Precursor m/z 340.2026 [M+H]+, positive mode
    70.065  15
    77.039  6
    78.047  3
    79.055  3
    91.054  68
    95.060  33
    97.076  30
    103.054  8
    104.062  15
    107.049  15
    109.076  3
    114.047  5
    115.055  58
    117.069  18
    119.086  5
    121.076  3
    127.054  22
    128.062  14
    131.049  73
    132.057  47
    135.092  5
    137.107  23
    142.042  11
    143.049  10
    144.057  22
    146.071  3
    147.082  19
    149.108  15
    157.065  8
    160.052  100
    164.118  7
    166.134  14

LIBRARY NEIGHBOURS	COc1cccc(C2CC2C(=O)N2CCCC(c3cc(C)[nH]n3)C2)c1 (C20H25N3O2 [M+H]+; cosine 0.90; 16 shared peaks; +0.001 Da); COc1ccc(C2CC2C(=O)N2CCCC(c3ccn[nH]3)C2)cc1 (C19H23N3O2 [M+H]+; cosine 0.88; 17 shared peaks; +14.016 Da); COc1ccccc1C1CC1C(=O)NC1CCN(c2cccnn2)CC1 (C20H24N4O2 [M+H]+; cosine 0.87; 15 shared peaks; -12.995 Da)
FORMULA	C20H25N3O2
FRAGMENTS	160.052 C8H6N3O+; 131.049 C9H7O+; 91.054 C7H7+
RDBE	10
GROUPS	amide, methoxy, benzene ring, piperidine, pyrazole
NAME	1-[2-(2-methoxyphenyl)cyclopropanecarbonyl]-3-(5-methyl-1H-pyrazol-3-yl)piperidine
SMILES	COc1ccccc1C1CC1C(=O)N1CCCC(c2cc(C)[nH]n2)C1
INSTRUMENT	Bruker timsTOF Pro 2
COLLISION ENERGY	60 eV
CCS	187.5
